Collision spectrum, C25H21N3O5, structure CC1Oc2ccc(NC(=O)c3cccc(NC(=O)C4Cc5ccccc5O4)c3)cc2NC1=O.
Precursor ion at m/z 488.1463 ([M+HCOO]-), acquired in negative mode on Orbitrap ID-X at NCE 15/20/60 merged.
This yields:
119.0497 155
133.0528 51
135.0558 43
148.0273 35
160.0397 41
175.0506 44
224.0584 58
226.0740 195
240.0772 272
242.0928 197
252.0773 67
253.0975 118
254.0928 64
268.0726 94
268.1084 428
278.0930 134
296.1034 207
442.1408 999
